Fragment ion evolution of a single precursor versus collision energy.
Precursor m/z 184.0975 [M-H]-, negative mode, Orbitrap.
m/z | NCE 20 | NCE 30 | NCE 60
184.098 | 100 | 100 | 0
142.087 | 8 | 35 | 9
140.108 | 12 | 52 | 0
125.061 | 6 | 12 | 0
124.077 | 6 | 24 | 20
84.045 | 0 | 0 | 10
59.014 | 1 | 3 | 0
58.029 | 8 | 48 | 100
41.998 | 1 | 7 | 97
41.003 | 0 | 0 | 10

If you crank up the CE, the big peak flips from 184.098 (C9H14NO3-) to 58.029 (C2H4NO-).
From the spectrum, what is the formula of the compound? C9H15NO3. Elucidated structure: CC(=O)NC1CCC(C(=O)O)CC1.
